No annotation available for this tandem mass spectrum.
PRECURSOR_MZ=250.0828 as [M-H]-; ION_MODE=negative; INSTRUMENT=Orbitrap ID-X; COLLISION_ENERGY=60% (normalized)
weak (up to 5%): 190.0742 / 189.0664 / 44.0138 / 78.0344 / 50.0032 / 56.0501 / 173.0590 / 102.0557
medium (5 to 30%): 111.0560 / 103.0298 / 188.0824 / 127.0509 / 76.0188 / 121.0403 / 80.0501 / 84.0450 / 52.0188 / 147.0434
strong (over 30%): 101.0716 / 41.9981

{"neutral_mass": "251.0906", "precursor_ion": "C11H12N3O4-", "fragments": "111.0560 C5H7N2O-; 101.0716 C4H9N2O-; 41.9981 CNO-", "diagnostic_ions": "41.9981 = cyanate", "formula": "C11H13N3O4", "rdbe": "7", "groups": "carboxylic acid, amide, pyridine", "smiles": "CC(C)(NC(=O)c1ccc(C(=O)O)cn1)C(N)=O"}
